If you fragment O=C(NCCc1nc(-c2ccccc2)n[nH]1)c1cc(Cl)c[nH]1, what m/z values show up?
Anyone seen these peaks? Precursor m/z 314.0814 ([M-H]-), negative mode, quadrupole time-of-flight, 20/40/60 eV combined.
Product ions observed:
314.0833 69
213.0784 93
187.0995 100
170.0724 24
158.0724 81
157.0643 24
143.0020 44
99.9961 37
